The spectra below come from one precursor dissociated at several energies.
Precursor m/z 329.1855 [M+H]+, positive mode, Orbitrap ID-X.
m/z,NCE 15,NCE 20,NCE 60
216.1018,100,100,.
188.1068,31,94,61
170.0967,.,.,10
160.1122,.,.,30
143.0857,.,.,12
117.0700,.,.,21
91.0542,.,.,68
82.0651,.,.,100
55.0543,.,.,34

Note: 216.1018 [C13H14NO2+] is the top peak at low CE, replaced by 82.0651 [C5H8N+] once the energy is high.
fragments	216.1018 C13H14NO2+, 188.1068 C12H14NO+, 160.1122 C11H14N+, 143.0857 C11H11+, 117.0700 C9H9+, 91.0542 C7H7+, 82.0651 C5H8N+, 55.0543 C4H7+
formula	C19H24N2O3
smiles	C(C(=O)NCC1C2COCC12)(c1ccccc1)N1CCCCC1=O
